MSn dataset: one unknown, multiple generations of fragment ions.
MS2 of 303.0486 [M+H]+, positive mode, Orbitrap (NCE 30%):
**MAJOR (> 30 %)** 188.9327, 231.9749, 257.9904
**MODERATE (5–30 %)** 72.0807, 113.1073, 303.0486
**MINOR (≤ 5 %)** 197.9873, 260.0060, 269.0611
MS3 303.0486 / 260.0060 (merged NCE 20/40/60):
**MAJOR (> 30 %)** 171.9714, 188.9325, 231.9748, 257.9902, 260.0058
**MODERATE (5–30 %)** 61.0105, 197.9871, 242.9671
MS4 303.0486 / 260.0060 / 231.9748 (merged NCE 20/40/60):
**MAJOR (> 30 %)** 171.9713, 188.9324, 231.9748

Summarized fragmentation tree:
C13H17Cl2N2S+, minus C2H5N gives C11H12Cl2NS+, minus C2H4 gives C9H8Cl2NS+
Q: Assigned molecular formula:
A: C13H16Cl2N2S
Q: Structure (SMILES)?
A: CCN1CCN(C(=S)c2ccc(Cl)c(Cl)c2)CC1
